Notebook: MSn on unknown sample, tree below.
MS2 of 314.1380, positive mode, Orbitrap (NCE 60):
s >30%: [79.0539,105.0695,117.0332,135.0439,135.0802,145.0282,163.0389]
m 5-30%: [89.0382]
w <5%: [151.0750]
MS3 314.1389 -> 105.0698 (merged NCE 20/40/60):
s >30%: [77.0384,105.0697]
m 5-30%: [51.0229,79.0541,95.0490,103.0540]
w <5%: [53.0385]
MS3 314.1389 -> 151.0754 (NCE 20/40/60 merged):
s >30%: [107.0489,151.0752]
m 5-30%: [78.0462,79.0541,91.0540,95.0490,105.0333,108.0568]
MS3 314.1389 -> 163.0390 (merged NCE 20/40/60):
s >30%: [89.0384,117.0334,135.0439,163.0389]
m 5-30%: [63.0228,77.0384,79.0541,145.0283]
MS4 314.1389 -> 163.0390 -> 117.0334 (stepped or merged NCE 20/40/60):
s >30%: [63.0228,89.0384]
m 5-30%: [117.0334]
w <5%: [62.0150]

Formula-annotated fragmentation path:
C18H20NO4+ -(C10H11NO4)-> C8H9+
C18H20NO4+ -(C9H13NO)-> C9H7O3+ -(CH2O2)-> C8H5O+
PRECURSOR_TYPE:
[M+H]+
Which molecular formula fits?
C18H19NO4
Which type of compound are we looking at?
Benzenoids > Phenols
Propose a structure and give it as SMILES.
COc1ccc(CCNC(=O)C=Cc2ccc(O)c(O)c2)cc1
What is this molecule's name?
N-Caffeoyl O-methyltyramine
